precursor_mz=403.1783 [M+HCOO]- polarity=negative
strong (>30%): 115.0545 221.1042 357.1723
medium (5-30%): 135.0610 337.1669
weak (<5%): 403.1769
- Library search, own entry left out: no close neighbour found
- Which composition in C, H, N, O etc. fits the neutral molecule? C19H23FN4O2
- What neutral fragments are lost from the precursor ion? CH2O2 (formic acid from the adduct) to 357.1723
- Suggested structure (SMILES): c1(C=CCC(=O)NCC2CC(c3nncn3C)CC2O)ccccc1F
- Proposed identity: 4-(2-fluorophenyl)-N-{[(1R,2R,4S)-2-hydroxy-4-(4-methyl-4H-1,2,4-triazol-3-yl)cyclopentyl]methyl}but-3-enamide
- Instrument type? Bruker timsTOF Pro 2
- Which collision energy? stepped 20/40/60 eV
- Collision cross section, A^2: 192.6
